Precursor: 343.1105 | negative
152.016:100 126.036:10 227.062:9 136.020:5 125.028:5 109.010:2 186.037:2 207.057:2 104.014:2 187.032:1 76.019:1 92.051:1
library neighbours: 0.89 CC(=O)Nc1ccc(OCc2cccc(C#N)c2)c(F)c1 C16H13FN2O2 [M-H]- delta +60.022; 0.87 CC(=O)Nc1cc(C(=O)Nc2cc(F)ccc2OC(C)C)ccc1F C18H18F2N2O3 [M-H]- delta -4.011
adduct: [M-H]-
formula: C18H17FN2O4
smiles: Cc1ncc(C(=O)O)cc1C(=O)Nc1cc(F)ccc1OCC1CC1
instrument: Bruker timsTOF Pro 2
collision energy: 60 eV
ccs: 180.9
